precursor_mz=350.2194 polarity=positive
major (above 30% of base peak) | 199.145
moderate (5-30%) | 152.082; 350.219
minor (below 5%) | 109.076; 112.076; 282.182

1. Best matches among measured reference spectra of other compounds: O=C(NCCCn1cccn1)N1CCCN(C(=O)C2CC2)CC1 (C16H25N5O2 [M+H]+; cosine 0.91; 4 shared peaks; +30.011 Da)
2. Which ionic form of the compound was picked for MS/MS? [M+H]+
3. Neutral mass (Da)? 349.2114
4. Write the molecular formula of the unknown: C17H27N5O3
5. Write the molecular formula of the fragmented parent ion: C17H28N5O3+
6. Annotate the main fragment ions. 199.145 C10H19N2O2+, 152.082 C7H10N3O+, 112.076 C6H10NO+
7. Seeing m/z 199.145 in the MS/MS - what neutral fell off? C7H9N3O
8. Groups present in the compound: amide, urea, piperidine, morpholine, pyrazole
9. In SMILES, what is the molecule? c1ccnn1CCCNC(=O)N1CCC(C(=O)N2CCOCC2)CC1
10. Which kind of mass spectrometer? Bruker timsTOF Pro 2
11. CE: 20 eV
12. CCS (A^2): 183.8
